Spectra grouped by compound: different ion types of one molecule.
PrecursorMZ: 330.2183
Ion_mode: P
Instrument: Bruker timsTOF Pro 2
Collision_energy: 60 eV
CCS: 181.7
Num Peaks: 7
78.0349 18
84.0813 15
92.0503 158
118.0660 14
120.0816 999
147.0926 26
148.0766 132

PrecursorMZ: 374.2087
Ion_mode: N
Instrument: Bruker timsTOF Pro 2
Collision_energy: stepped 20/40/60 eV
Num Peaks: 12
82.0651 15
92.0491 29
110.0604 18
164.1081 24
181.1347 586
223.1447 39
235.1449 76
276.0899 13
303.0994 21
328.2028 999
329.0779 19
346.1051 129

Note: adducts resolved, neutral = 329.2110 from 330.2183 as [M+H]+; 329.2105 from 374.2087 as [M+HCOO]-.
- Suggest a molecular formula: C19H27N3O2
- Which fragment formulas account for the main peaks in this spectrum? from the [M+H]+ precursor, 148.0766 C9H10NO+; 120.0816 C8H10N+; 92.0503 C6H6N+
- Identify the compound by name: N-(cyclopropylmethyl)-1-[4-(pyridin-2-yl)butanamido]cyclopentane-1-carboxamide
- Resolved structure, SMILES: O=C(CCCc1ccccn1)NC1(C(=O)NCC2CC2)CCCC1
